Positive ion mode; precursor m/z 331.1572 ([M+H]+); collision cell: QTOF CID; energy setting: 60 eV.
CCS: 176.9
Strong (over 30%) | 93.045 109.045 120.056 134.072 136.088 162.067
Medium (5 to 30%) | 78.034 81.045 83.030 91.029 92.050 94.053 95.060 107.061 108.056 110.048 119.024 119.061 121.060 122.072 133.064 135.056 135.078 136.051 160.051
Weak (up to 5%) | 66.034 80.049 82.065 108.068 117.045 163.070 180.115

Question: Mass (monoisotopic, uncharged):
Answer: 330.1492
Question: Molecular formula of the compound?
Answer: C17H19FN4O2
Question: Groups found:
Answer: urea, benzene ring, pyridine, morpholine, aryl fluoride
Question: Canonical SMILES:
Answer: O=C(NCc1cccc(F)c1)Nc1cccnc1N1CCOCC1
